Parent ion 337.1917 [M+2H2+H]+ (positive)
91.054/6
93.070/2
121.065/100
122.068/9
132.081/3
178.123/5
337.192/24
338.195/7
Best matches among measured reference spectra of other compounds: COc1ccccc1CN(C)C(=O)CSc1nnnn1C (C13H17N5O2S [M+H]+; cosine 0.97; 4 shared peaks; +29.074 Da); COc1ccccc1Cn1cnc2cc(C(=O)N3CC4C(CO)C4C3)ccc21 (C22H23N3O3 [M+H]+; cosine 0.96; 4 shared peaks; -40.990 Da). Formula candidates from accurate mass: C8H19F3N8O3 (-0.3 ppm), C15H25ClF4O (+0.4 ppm), C18H21FN2O3 (-1.5 ppm), C19H19F3N2 (+9.3 ppm); 51 CHNOPSFCl formulas within 10 ppm. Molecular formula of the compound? C18H21FN2O3. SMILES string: CC(Oc1cccc(F)c1)C(=O)N1CCOCC1c1cccn1C. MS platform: Bruker timsTOF Pro 2. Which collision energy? 20 eV. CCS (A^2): 179.1.
